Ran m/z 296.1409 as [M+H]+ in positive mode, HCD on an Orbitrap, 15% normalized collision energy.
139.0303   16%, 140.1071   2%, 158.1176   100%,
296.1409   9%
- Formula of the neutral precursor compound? C14H18FN3O3
- Write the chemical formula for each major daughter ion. 158.1176 C8H16NO2+; 139.0303 C6H4FN2O+
- Annotated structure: O=C(O)CCC1CCCN(C(=O)Nc2cncc(F)c2)C1
